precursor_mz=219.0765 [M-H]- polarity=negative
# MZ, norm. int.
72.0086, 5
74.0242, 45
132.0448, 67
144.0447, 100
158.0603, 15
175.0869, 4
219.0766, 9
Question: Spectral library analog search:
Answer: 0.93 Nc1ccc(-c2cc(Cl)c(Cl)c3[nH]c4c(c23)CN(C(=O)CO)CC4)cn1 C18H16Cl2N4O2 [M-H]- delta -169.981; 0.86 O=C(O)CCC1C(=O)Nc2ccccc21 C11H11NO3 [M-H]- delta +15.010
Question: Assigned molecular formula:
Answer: C11H12N2O3
Question: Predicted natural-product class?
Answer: Amino acids and Peptides / Small peptides / Aminoacids
Question: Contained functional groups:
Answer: carboxylic acid, phenol, primary amine, benzene ring, indole
Question: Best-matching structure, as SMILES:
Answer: NC(Cc1c[nH]c2ccc(O)cc12)C(=O)O
Question: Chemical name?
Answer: 5-hydroxy-L-tryptophan
Question: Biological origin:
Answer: Homo sapiens
Question: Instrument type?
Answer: Orbitrap ID-X
Question: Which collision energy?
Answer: 30% (normalized)
